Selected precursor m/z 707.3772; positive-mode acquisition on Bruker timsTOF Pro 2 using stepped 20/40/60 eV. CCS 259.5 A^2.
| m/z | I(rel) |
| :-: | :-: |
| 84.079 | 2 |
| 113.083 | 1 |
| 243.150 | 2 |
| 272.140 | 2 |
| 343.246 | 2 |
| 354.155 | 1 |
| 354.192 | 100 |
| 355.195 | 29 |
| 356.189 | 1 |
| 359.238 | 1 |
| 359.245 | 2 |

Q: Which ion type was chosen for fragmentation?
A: [2M+H]+
Q: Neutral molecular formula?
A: C19H23N5O2
Q: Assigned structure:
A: Cc1nccn1Cc1cccc(-c2noc(C3CN(C)CC(C)O3)n2)c1
